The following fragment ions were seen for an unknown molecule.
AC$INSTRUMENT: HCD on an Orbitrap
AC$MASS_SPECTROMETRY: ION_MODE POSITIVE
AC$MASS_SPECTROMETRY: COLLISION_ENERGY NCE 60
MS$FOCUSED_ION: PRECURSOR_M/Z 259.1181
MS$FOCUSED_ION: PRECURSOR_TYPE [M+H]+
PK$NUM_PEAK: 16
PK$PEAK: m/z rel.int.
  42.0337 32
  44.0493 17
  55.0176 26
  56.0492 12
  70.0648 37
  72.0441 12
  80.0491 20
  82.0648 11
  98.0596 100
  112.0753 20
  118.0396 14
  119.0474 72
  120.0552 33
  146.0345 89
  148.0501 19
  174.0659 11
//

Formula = C13H14N4O2
Smiles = O=C(c1cnn2ccncc12)N1CCOCC12CC2
